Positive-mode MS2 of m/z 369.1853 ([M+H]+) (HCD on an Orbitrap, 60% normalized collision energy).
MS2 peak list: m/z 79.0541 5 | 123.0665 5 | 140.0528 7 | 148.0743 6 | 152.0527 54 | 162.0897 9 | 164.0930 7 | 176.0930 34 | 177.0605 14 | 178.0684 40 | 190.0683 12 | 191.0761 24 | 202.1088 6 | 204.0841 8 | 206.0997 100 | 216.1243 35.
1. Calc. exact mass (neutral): 368.1783
2. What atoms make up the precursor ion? C19H25N6S+
3. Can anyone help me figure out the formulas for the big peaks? 206.0997 C12H16NS+; 178.0684 C10H12NS+; 152.0527 C8H10NS+
4. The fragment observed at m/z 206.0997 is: C12H16NS+
5. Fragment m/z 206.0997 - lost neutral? C7H9N5
6. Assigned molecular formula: C19H24N6S
7. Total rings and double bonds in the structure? 11
8. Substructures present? aniline nitrogen, piperidine, thiazole, pyrimidine
9. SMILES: CCc1cc(N2CCCC(c3nc4c(s3)CCCC4)C2)n2ncnc2n1
